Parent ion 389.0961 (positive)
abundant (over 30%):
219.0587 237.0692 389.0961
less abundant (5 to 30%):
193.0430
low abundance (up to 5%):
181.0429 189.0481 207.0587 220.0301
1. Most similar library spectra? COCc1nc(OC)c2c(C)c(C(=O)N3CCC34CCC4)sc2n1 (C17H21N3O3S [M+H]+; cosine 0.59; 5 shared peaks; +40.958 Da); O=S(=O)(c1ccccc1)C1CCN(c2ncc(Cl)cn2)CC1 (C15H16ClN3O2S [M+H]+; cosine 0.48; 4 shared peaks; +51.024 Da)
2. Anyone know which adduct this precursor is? [M+H]+
3. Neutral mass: 388.0893
4. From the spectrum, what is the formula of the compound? C19H17FN2O4S
5. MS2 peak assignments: 237.0692 C11H13N2O2S+; 219.0587 C11H11N2OS+; 193.0430 C9H9N2OS+
6. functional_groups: ester; methoxy; benzene ring; thiazole; aryl fluoride
7. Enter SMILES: c1cc(OC)c2nc(N3CC(OC(=O)COc4ccc(F)cc4)C3)sc2c1
8. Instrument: Orbitrap ID-X
9. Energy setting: NCE 20
